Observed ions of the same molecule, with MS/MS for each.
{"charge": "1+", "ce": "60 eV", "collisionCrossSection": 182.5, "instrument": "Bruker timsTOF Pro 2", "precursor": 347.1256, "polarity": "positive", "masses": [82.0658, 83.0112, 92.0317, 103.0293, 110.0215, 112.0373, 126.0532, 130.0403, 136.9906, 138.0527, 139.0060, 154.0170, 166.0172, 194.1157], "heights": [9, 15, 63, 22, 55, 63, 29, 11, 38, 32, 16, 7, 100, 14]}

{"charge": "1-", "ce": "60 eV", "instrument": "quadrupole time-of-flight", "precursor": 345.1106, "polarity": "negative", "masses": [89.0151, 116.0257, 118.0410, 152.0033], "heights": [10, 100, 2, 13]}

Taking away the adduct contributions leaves 346.1183 from 347.1256 as [M+H]+; 346.1179 from 345.1106 as [M-H]-.
Identify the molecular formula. C15H18ClF3N4
Which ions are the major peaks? from the [M+H]+ precursor, 166.0172 C7H5ClN3+; 136.9906 C6H2ClN2+; 112.0373 C3H5F3N+; 110.0215 C3H3F3N+; 92.0317 C3H4F2N+
Which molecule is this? 5-chloro-6-({2-[1-(2,2,2-trifluoroethyl)piperidin-4-yl]ethyl}amino)pyridine-3-carbonitrile
Proposed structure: N#Cc1cnc(NCCC2CCN(CC(F)(F)F)CC2)c(Cl)c1
